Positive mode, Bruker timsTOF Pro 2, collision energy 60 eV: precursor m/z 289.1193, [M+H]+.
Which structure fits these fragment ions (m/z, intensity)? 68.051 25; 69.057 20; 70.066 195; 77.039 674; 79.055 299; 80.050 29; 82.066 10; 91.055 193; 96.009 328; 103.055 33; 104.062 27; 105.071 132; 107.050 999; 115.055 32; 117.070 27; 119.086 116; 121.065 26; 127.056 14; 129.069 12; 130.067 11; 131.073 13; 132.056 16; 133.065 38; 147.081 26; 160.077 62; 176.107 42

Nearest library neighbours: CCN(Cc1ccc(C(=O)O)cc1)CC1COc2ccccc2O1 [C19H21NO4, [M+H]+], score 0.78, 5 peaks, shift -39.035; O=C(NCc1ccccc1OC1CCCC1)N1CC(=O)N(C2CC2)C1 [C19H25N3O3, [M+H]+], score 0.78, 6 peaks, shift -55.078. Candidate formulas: C15H16N2O4 (+3.5 ppm), C13H13FN6O (-5.1 ppm), C16H17FN2S (+8.2 ppm), C8H13FN8O3 (+8.9 ppm); 37 CHNOPSFCl formulas within 10 ppm. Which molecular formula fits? C15H16N2O4. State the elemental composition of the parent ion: C15H17N2O4+. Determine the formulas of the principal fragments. 119.086 C9H11+, 107.050 C7H7O+, 105.071 C8H9+, 96.009 C4H2NO2+, 91.055 C7H7+, 79.055 C6H7+, 77.039 C6H5+, 70.066 C4H8N+. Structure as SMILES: CC1CN(Cc2nc(C(=O)O)co2)Cc2ccccc2O1.
